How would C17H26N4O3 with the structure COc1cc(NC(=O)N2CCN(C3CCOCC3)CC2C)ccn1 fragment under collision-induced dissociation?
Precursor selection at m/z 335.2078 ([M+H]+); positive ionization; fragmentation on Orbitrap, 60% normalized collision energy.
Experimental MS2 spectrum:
abundant [30-100%]: [151.0497 [C7H7N2O2+]]
less abundant [5-30%]: [67.0538 [C5H7+]	98.0834 [C5H10N2+]	101.1068 [C5H13N2+]	113.1068 [C6H13N2+]	136.0263 [C6H4N2O2+]	137.0341 [C6H5N2O2+]	185.1644 [C10H21N2O+]]
low abundance [0-5%]: [43.0177 [C2H3O+]	55.0539 [C4H7+]	57.0696 [C4H9+]	58.0648 [C3H8N+]	70.0647 [C4H8N+]	84.0803 [C5H10N+]]
